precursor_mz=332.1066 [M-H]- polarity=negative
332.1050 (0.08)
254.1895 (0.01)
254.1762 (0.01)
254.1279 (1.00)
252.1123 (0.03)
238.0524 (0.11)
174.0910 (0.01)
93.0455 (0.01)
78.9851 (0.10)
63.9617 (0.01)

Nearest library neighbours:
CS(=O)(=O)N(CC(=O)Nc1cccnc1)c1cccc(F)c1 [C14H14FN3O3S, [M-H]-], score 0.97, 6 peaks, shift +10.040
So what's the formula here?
C16H19N3O3S
Rings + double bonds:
9
Give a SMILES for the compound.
Cc1ccc(C)c(N(CC(=O)Nc2cccnc2)S(C)(=O)=O)c1
Instrument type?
Orbitrap ID-X
Which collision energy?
15% (normalized)
